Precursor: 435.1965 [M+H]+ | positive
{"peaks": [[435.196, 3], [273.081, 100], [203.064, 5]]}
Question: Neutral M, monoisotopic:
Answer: 434.1889
Question: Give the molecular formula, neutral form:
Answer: C23H26N6OS
Question: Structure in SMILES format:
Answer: Cc1ccc(N2CCn3c(SCC(=O)N4CCN(c5ccccc5)CC4)nnc32)cc1
Question: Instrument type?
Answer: Orbitrap ID-X
Question: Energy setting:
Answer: NCE 30
